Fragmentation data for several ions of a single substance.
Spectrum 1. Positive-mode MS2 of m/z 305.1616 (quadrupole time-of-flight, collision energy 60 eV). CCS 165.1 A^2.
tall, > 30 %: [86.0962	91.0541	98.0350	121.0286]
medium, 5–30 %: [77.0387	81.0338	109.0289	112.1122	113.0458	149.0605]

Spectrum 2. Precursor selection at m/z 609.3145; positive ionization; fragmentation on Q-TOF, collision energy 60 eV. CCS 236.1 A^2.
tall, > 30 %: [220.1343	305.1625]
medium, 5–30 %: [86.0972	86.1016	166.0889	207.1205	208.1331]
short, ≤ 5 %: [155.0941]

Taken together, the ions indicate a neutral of 304.1543 from 305.1616 as [M+H]+, 304.1536 from 609.3145 as [2M+H]+.
Q: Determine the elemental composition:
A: C15H20N4O3
Q: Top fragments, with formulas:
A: from the [2M+H]+ precursor, 305.1625 C15H21N4O3+; 220.1343 C13H18NO2+; 208.1331 C12H18NO2+; 155.0941 C6H11N4O+; 86.0972 C5H12N+
Q: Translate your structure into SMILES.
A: CCCN(Cc1nc(=O)[nH][nH]1)CC1COc2ccccc2O1
